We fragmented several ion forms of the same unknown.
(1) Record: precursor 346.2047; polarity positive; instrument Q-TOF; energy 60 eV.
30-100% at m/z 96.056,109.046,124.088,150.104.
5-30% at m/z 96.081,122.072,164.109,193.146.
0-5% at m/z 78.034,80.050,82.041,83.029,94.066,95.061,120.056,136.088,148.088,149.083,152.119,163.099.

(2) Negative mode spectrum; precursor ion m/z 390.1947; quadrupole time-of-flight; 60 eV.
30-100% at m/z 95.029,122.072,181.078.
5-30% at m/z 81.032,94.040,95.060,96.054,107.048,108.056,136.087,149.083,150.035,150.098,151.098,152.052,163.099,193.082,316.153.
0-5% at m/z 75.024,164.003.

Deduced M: 345.1974 from 346.2047 as [M+H]+, 345.1965 from 390.1947 as [M+HCOO]-.
formula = C18H24FN5O
fragments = from the [M+H]+ precursor, 109.046 C7H6F+; 96.081 C6H10N+
smiles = CCn1cnnc1C1CCCN(CC(=O)NCc2ccc(F)cc2)C1
